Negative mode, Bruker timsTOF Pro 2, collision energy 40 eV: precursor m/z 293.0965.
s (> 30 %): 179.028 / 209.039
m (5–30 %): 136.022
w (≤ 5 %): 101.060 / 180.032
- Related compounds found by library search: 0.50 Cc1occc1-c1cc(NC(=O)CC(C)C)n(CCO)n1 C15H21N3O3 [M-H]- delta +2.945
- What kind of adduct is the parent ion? [M-H]-
- Give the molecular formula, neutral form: C14H18N2O3S
- Does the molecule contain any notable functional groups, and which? ester, thiophene, pyrimidine
- Best-matching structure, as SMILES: CCCCC(=O)OCc1nc2sc(C)c(C)c2c(=O)[nH]1
